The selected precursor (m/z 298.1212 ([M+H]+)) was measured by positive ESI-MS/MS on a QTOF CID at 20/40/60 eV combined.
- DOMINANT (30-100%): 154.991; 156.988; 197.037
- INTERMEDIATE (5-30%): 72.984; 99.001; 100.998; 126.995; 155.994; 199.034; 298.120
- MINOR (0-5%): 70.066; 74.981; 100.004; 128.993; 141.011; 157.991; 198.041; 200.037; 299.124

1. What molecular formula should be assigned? C15H20ClNO3
2. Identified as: 1-[2-chloro-4-(propan-2-yloxy)benzoyl]-2-(methoxymethyl)azetidine
3. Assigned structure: COCC1CCN1C(=O)c1ccc(OC(C)C)cc1Cl
